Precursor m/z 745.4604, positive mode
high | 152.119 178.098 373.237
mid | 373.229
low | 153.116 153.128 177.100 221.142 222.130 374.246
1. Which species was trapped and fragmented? [2M+H]+
2. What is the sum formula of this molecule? C19H28N6O2
3. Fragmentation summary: 178.098 C9H12N3O+, 152.119 C8H14N3+
4. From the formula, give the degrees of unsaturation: 9
5. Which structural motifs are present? urea; piperidine; imidazole
6. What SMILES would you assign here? CC(NC(=O)N1CCCC(c2ncc[nH]2)C1)c1nc(C2CCCCC2)no1
7. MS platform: Bruker timsTOF Pro 2
8. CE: 60 eV
9. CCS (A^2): 287.0
